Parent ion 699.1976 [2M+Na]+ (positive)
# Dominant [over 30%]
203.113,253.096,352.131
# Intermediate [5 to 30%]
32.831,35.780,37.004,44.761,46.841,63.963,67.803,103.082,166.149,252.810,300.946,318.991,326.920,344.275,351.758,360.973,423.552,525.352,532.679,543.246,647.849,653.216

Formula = C14H18N4O4S
Fragments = 63.963 O2S+
Smiles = CC(C)(c1nnn(Cc2cccc3c2OCCO3)n1)S(C)(=O)=O
Instrument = Bruker timsTOF Pro 2
Collision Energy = 60 eV
Ccs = 237.0
